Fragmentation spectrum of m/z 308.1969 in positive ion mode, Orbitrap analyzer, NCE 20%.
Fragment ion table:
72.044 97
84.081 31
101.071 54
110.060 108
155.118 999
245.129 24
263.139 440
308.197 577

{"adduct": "[M+H]+", "neutral_losses": "C2H7N (dimethylamine or ethylamine) to 263.139", "formula": "C16H25N3O3", "smiles": "COc1cc(NC2CCCN(C(=O)N(C)C)C2)cc(OC)c1"}
